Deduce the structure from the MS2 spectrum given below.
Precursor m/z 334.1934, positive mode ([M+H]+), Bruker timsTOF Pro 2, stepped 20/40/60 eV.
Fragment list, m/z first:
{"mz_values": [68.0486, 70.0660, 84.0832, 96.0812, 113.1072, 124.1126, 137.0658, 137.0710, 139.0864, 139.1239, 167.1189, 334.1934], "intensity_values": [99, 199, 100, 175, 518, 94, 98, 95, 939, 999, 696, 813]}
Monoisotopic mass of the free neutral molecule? 333.1853. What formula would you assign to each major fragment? 139.1239 C8H15N2+, 139.0864 C7H11N2O+, 113.1072 C6H13N2+, 96.0812 C6H10N+, 70.0660 C4H8N+. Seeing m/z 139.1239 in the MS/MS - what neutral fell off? C10H10FNO2. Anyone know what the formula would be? C18H24FN3O2. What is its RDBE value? 8. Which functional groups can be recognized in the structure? amide, urea, benzene ring, aryl fluoride. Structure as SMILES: O=C(NCCc1cccc(F)c1)N1CCCN(C(=O)C2CC2)CC1.
